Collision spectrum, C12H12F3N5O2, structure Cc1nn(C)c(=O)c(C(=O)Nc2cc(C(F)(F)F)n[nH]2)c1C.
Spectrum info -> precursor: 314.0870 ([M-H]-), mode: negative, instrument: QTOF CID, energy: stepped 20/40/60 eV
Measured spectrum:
176.008 100 C5HF3N3O-
314.088 64 C12H11F3N5O2-
150.029 26 C4H3F3N3-
100.000 11 C4F2N-
82.010 5
CCS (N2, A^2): 171.1
